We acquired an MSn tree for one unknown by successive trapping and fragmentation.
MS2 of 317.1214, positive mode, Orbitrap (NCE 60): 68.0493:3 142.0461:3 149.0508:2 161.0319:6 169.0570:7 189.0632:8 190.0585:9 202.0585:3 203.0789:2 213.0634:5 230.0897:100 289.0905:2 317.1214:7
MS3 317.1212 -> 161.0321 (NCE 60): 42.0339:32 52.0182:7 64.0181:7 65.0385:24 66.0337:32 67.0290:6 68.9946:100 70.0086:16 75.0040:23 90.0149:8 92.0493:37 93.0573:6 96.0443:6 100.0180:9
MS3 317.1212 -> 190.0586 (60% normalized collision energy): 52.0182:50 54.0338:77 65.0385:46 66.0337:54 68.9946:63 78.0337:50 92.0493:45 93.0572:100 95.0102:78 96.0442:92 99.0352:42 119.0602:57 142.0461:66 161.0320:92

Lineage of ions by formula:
C13H16F3N4O2+ -(C7H12N2O2)-> C6H4F3N2+
C13H16F3N4O2+ -(C6H9NO2)-> C7H7F3N3+
ADDUCT	[M+H]+
FORMULA	C13H15F3N4O2
SMILES	Cc1nc(N2CCC(N3CCOC3=O)C2)cc(C(F)(F)F)n1
